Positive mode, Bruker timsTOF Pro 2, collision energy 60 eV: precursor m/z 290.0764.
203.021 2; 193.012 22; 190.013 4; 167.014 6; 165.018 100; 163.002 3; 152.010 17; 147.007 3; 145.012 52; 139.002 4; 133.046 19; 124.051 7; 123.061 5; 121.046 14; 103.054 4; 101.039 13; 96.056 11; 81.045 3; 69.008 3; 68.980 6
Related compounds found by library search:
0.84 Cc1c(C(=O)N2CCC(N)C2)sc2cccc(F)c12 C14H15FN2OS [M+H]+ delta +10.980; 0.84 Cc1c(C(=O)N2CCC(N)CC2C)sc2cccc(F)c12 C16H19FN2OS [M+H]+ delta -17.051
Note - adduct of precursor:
[M+H]+
Computed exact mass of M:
289.0685
Formula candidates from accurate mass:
C14H12FN3OS (+2.1 ppm), C12H17FNO2PS (-3.6 ppm), C9H7N9O3 (+6.7 ppm); 44 CHNOPSFCl formulas within 10 ppm
Neutral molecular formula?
C14H12FN3OS
Key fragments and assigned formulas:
193.012 C10H6FOS+, 165.018 C9H6FS+, 152.010 C8H5FS+
Structure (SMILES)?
n1c(NC(=O)c2sc3cccc(F)c3c2C)ccn1C
